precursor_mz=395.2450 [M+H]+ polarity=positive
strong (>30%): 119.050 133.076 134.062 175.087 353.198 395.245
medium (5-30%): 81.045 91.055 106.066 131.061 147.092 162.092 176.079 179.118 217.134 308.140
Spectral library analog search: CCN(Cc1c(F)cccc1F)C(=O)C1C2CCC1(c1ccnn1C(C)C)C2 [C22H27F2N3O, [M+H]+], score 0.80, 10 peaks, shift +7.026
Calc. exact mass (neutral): 394.2369
Q: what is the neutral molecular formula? C23H30N4O2
Can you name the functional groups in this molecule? amide, benzene ring, pyrazole
Identify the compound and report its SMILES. CC(C)n1nccc1C12CCC(C1)C2C(=O)NCc1cccc(C(=O)N(C)C)c1
Which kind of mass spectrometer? Bruker timsTOF Pro 2
Energy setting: 20/40/60 eV combined
CCS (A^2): 189.6
